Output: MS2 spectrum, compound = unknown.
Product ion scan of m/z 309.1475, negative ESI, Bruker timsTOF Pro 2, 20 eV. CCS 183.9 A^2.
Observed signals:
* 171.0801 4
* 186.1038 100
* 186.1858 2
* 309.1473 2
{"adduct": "[M-H]-", "precursor_ion": "C16H17N6O-", "formula": "C16H18N6O", "rdbe": "11", "groups": "urea; benzene ring; pyrazole", "smiles": "Cc1ccccc1-c1cc(NC(=O)Nc2cnn(C)c2)n(C)n1"}
